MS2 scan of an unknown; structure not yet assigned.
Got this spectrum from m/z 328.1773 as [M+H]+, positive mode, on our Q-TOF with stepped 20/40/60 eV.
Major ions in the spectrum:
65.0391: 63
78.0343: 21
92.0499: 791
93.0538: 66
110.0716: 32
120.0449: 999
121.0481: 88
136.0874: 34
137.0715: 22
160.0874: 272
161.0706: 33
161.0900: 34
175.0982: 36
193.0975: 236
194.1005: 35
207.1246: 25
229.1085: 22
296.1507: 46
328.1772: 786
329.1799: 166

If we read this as [M+H]+, the neutral should be 328.1773 - 1.0073 = 327.1700 Da.
10 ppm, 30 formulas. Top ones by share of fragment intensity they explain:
C17H21N5O2 +1.5 ppm, 90%
C14H22FN5O3 -2.0 ppm, 93%
C15H26N3O3P -3.5 ppm, 92%
C12H22ClN9 +4.1 ppm, 87%
C14H25N5O2S -8.8 ppm, 91%
Tie-break: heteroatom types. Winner C17H21N5O2 (+1.5 ppm, RDBE 10); runner-up C14H22FN5O3 needs more element kinds.
Main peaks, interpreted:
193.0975 C10H13N2O2+, loss of C7H9N3
160.0874 C9H10N3+, loss of C8H12N2O2
120.0449 C7H6NO+, loss of C10H16N4O
92.0499 C6H6N+, loss of C11H16N4O2
65.0391 C5H5+, loss of C12H17N5O2
Correct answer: COC1CC(c2nc(C3CC3)n[nH]2)N(C(=O)c2ccc(C)nc2)C1 with formula C17H21N5O2
